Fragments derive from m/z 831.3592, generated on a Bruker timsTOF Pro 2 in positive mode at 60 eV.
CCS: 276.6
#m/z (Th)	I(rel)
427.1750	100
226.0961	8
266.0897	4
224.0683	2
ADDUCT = [2M+Na]+
FORMULA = C23H24N4O3
RDBE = 14
GROUPS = amide, lactam, benzene ring
SMILES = O=C1C(c2nc(C(C)CNC(=O)c3ccccc3)no2)CCN1Cc1ccccc1
NAME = N-{2-[5-(1-benzyl-2-oxopyrrolidin-3-yl)-1,2,4-oxadiazol-3-yl]propyl}benzamide
